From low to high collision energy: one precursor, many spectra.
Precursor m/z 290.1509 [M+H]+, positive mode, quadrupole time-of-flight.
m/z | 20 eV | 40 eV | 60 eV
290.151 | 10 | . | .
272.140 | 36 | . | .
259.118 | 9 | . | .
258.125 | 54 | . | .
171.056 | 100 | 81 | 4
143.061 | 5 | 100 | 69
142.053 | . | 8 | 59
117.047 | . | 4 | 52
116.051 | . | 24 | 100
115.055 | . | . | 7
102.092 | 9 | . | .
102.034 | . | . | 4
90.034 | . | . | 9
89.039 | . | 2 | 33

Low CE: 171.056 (C10H7N2O+) most intense. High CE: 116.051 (C8H6N+) most intense.
Main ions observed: 272.140 C15H18N3O2+, 258.125 C14H16N3O2+, 171.056 C10H7N2O+, 143.061 C9H7N2+, 142.053 C9H6N2+, 116.051 C8H6N+, 89.039 C7H5+. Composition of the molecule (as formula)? C15H19N3O3. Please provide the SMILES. COCC(O)CN(C)C(=O)c1cccc(-n2cccn2)c1.
